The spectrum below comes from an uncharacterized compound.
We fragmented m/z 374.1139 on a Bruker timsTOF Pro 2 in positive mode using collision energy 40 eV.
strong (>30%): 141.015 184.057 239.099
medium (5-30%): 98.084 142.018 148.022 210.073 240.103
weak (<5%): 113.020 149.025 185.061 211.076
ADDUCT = [M+H]+
NEUTRAL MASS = 373.1060
FRAGMENTS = 239.099 C12H13F2N2O+, 184.057 C9H8F2NO+, 141.015 C7H3F2O+
FORMULA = C19H17F2N3OS
SMILES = O=C(c1ccc(F)cc1F)N1CCN(Cc2nc3ccccc3s2)CC1
